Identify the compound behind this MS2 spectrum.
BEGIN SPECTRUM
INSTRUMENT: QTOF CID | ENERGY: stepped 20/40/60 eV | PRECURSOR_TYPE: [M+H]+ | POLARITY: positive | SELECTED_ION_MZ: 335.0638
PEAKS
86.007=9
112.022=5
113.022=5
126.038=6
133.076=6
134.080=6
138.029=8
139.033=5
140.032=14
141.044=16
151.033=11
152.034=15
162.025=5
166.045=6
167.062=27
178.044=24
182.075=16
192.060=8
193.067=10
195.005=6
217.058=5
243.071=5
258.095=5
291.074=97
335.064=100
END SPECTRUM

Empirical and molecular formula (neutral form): C14H14N4O2S2. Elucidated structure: CN(c1nc(Cn2nc(-c3cccs3)oc2=O)cs1)C1CC1.
